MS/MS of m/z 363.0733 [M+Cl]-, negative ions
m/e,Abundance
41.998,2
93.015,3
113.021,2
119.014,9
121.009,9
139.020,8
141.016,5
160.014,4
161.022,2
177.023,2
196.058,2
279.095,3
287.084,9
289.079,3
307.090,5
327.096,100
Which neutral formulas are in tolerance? C15H15F3N2O3 (+1.3 ppm), C13H12N8O3 (+2.0 ppm), C13H20F3O4P (-3.8 ppm); 38 CHNOPSFCl formulas within 5 ppm
Best-fit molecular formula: C15H15F3N2O3
Which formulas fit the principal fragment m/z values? 327.096 C15H14F3N2O3-, 121.009 C7H2FO-, 119.014 C7H3O2-
What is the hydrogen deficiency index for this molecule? 8
Can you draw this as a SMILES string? O=C(c1cc(O)ccc1C(F)(F)F)N1CCN(C2CC2)C(=O)C1
Instrument: Orbitrap ID-X, MSn scans merged into one pseudo-MS2
Energy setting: merged NCE 15/20/40/60
